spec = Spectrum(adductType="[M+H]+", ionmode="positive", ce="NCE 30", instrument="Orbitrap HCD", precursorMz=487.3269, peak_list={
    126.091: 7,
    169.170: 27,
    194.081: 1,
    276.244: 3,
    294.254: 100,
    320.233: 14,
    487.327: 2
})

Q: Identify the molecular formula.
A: C27H42N4O4
Q: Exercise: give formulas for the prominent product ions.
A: 320.233 C18H30N3O2+; 294.254 C17H32N3O+; 169.170 C10H21N2+; 126.091 C7H12NO+
Q: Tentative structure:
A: CCOC(=O)c1c(C)[nH]c(C(=O)N2CCC(CC(=O)N3CCN(C4CCCCC4)CC3)CC2)c1C
